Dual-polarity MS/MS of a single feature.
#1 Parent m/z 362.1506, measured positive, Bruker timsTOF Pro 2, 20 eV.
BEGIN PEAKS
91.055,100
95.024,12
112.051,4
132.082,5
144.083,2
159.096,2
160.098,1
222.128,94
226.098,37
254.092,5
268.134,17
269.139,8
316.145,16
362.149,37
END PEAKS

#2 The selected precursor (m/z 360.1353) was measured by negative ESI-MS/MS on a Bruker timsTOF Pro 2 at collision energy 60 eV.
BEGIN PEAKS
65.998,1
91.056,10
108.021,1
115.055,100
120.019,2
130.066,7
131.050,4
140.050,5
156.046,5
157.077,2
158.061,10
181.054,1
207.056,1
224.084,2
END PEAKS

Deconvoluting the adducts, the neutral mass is 361.1433 from 362.1506 as [M+H]+, 361.1426 from 360.1353 as [M-H]-.
Which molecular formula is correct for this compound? C21H19N3O3
What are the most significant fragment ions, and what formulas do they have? from the [M+H]+ precursor, 316.145 C20H18N3O+, 254.092 C14H12N3O2+, 226.098 C13H12N3O+, 95.024 C4H3N2O+, 91.055 C7H7+
Give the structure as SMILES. O=C(NC1(C(=O)O)Cc2ccccc2C1)c1cnn(Cc2ccccc2)c1
